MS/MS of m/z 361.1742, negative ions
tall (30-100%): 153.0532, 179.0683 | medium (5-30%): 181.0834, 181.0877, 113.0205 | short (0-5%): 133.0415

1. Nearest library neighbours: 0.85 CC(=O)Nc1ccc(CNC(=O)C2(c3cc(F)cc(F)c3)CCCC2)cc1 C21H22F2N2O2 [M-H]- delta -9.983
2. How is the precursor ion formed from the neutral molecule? [M-H]-
3. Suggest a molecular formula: C20H24F2N2O2
4. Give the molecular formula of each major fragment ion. 181.0834 C11H11F2-, 179.0683 C11H9F2-, 153.0532 C9H7F2-, 113.0205 C6H3F2-
5. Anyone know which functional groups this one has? amide, lactam, benzene ring, aryl fluoride
6. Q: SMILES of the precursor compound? O=C1CCC(NC(=O)C2(c3cc(F)cc(F)c3)CCCC2)C2(CCC2)N1
7. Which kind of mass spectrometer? Bruker timsTOF Pro 2
8. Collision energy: 60 eV
9. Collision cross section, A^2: 182.8
